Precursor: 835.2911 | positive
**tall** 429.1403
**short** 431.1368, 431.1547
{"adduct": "[2M+Na]+", "formula": "C21H21F3N2O3", "instrument": "Bruker timsTOF Pro 2", "collision_energy": "60 eV", "ccs": "264.6"}
